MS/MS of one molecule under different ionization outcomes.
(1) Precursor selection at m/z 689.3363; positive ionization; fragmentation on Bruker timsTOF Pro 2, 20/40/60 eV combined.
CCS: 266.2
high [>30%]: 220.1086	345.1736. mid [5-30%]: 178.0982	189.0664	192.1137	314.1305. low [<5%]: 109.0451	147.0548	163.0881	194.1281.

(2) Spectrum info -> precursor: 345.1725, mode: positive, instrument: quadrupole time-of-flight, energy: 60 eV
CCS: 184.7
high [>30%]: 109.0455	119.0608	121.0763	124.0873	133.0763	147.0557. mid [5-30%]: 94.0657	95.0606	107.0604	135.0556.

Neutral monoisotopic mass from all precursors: 344.1645 from 689.3363 as [2M+H]+; 344.1652 from 345.1725 as [M+H]+.
{"formula": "C18H21FN4O2", "fragments": "from the [2M+H]+ precursor, 314.1305 C17H17FN3O2+, 220.1086 C11H14N3O2+, 189.0664 C10H9N2O2+", "smiles": "CN1C(=O)CCC(C(=O)NCc2cccc(F)c2)C1c1cnn(C)c1"}
